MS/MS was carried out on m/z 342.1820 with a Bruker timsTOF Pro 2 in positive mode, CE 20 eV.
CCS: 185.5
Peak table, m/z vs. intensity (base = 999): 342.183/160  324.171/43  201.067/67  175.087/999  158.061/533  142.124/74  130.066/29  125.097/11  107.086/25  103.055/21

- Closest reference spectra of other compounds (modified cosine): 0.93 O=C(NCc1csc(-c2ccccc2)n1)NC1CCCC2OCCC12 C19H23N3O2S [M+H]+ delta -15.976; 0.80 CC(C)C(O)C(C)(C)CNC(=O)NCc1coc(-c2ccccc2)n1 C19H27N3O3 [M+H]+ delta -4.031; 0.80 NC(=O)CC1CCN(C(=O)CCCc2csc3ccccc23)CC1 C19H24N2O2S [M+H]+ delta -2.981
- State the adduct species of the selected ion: [M+H]+
- Formula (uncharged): C19H23N3O3
- Record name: 3-[3-(hydroxymethyl)bicyclo[2.2.1]heptan-2-yl]-1-[(2-phenyl-1,3-oxazol-4-yl)methyl]urea
- Molecular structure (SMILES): O=C(NCc1coc(-c2ccccc2)n1)NC1C2CCC(C2)C1CO
